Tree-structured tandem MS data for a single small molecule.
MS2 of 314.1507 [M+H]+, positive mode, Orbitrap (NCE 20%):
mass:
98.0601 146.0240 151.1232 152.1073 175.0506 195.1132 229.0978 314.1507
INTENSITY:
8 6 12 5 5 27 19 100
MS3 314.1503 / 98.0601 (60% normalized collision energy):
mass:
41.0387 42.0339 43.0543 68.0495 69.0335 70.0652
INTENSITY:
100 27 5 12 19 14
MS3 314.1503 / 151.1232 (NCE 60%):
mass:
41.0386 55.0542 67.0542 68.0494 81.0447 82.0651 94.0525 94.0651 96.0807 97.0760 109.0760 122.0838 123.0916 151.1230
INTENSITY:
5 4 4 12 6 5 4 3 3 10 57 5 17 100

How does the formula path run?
C17H20N3O3+, minus C12H12N2O2 gives C5H8NO+
C17H20N3O3+, minus C8H5NO3 gives C9H15N2+
Molecular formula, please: C17H19N3O3. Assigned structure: n1cccc2oc(C(=O)N3CCCC(N4CCCC4=O)C3)cc12.
